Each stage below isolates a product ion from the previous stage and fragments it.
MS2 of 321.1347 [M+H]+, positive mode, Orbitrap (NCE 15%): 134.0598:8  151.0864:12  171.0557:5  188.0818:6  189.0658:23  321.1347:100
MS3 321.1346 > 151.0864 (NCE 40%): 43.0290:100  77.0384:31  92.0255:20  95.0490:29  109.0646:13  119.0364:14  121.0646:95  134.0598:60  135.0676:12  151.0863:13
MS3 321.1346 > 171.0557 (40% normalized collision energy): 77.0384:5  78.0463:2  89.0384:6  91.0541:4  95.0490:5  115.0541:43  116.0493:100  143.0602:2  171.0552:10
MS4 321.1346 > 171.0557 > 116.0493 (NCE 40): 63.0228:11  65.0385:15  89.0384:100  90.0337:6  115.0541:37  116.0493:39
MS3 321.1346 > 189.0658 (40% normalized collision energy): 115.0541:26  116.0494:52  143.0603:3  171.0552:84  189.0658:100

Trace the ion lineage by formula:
C18H17N4O2+ -(C10H6N2O)-> C8H11N2O+
C18H17N4O2+ -(C8H10N2O)-> C10H7N2O+ -(C2HNO)-> C8H6N+
Which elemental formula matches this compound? C18H16N4O2. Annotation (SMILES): COc1ccc(C=NNC(=O)c2cc(-c3ccccc3)n[nH]2)cc1. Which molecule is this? 5-Phenyl-2H-pyrazole-3-carboxylic acid (4-methoxy-benzylidene)-hydrazide.
